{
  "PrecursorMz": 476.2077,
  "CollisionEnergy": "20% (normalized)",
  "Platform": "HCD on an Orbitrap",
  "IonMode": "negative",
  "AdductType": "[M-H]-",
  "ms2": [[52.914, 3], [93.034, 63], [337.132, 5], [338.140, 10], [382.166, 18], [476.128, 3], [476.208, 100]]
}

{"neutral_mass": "477.2151", "formula": "C28H31NO6", "smiles": "COc1ccc(C2C(C(=O)OCCOc3ccccc3)=C(C)NC3=C2C(=O)CC(C)(C)C3)cc1O"}
